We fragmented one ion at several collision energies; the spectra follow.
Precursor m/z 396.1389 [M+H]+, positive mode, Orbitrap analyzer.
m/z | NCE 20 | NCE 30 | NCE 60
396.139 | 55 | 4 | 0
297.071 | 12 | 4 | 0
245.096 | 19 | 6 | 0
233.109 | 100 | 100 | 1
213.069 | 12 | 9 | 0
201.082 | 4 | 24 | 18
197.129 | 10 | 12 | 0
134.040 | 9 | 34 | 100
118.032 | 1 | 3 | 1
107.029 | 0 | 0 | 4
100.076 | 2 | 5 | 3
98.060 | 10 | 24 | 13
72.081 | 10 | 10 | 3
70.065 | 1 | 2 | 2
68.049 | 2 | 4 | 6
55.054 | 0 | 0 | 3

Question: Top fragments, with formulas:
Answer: 297.071 C13H14FN2O3S+, 213.069 C9H13N2O2S+, 197.129 C10H17N2O2+, 134.040 C8H5FN+, 98.060 C5H8NO+
Question: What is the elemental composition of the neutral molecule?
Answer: C18H22FN3O4S
Question: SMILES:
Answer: COC1CC(C(=O)N2CCCC2)N(S(=O)(=O)Cc2cc(C#N)ccc2F)C1
